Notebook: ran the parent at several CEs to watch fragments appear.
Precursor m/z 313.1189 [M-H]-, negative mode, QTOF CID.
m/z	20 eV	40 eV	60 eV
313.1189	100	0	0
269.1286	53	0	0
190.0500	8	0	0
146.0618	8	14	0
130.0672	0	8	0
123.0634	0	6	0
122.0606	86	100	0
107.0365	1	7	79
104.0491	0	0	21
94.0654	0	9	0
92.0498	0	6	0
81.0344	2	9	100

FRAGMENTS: 269.1286 C16H17N2O2-, 146.0618 C9H8NO-, 122.0606 C7H8NO-, 104.0491 C7H6N-
FORMULA: C17H18N2O4
SMILES: Cc1cc(C)c(C(=O)O)cc1NC(=O)c1oc(C2CC2)nc1C
